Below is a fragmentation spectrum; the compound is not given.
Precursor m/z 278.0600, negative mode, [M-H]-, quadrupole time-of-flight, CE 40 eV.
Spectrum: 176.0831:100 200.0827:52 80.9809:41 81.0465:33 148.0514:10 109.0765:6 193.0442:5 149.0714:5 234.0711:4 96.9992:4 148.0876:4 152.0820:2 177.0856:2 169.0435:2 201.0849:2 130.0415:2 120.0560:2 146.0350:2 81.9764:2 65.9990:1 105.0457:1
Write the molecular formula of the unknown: C12H13N3O3S. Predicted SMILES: c1(NC(=O)c2cc(C)nn2CC)cc(C(=O)O)cs1. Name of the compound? 5-(1-ethyl-3-methyl-1H-pyrazole-5-amido)thiophene-3-carboxylic acid.
